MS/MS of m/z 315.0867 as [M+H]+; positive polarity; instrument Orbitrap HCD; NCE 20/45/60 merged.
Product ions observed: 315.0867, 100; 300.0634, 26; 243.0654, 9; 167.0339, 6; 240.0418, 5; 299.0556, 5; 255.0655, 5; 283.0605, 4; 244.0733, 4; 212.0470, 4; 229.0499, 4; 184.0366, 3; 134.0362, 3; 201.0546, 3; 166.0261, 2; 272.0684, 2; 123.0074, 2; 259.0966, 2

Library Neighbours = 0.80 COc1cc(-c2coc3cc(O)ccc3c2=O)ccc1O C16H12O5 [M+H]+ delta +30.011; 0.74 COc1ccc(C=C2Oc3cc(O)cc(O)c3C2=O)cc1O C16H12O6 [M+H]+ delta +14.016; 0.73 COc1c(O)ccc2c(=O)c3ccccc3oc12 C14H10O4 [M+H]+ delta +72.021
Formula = C17H14O6
Fragments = 300.0634 C16H12O6+; 299.0556 C16H11O6+; 283.0605 C16H11O5+; 255.0655 C15H11O4+; 243.0654 C14H11O4+; 240.0418 C14H8O4+; 134.0362 C8H6O2+
Neutral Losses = CH3 (a methyl radical) to 300.0634; CH4O (methanol) to 283.0605
Rdbe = 11
Class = O-methylated isoflavonoids
Np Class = Shikimates and Phenylpropanoids / Isoflavonoids / Isoflavones
Groups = phenol; methoxy; benzene ring
Smiles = COc1ccc(-c2coc3cc(O)c(OC)cc3c2=O)cc1O
Name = Odoratin
Reported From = Dipteryx odorata, Astragalus mongholicus, Astragalus membranaceus, among others
